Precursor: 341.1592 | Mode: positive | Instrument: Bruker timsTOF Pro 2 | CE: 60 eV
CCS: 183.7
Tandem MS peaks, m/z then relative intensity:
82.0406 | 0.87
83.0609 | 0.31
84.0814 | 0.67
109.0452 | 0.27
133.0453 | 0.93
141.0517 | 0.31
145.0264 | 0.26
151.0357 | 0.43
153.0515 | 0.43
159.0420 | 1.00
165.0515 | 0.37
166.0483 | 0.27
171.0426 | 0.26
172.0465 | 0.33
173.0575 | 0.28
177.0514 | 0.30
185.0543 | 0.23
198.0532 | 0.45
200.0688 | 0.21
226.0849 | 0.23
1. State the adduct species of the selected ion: [M+H]+
2. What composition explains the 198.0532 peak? C10H7F3N+
3. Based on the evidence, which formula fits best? C16H19F3N4O
4. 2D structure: CC1(C)CN(Cc2c[nH]nn2)CC(c2cccc(C(F)(F)F)c2)O1
